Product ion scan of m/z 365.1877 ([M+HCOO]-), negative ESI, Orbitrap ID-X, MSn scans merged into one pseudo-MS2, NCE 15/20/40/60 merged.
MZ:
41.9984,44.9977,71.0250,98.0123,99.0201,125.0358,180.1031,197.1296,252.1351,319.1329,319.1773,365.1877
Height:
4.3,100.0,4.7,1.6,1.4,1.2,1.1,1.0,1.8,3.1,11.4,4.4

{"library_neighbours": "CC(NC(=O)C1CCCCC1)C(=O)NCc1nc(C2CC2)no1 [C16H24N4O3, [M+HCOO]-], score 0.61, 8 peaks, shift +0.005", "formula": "C18H25FN2O2", "fragments": "71.0250 C2H3N2O-, 41.9984 CNO-", "rdbe": "7", "smiles": "CC1(C)CC(NC(=O)NCC2(c3ccc(F)cc3)CC2)CCO1"}
